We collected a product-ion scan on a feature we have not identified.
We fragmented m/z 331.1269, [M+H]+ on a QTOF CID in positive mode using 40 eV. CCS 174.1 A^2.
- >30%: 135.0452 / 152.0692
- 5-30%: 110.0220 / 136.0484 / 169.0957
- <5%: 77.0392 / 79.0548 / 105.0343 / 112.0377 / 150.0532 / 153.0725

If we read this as [M+H]+, the neutral should be 331.1269 - 1.0073 = 330.1196 Da.
65 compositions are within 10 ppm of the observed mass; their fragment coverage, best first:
C10H15FN8O4 -1.2 ppm, 100%
C15H17F3N2O3 +1.5 ppm, 100%
C12H18F4N2O4 -2.0 ppm, 100%
C13H14N8O3 +2.2 ppm, 100%
C11H19N6O4P -2.8 ppm, 100%
C15H17F3N2O3 and C13H14N8O3 tie on the fragments. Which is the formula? C15H17F3N2O3 (+1.5 ppm, RDBE 7).
Peak-by-peak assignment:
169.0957 C6H12F3N2+, loss of C9H6O3
152.0692 C6H9F3N+, loss of C9H9NO3
110.0220 C3H3F3N+, loss of C12H15NO3
Identified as C(N1CCC(NC(=O)Cc2ccc3c(c2)OCO3)C1)C(F)(F)F (molecular formula C15H17F3N2O3).
